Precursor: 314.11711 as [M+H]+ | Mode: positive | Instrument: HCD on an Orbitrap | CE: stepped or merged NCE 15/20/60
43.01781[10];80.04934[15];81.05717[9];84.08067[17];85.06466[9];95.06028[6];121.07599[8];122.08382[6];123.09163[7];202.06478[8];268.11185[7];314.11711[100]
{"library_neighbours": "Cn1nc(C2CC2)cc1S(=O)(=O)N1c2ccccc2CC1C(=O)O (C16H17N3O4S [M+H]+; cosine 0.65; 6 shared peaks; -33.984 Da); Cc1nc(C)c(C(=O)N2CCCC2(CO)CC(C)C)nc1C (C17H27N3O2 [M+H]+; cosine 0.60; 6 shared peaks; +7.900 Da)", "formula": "C13H19N3O4S", "smiles": "OC(=O)C1(C)CCCN1S(=O)(=O)c1cc(C2CC2)nn1C"}
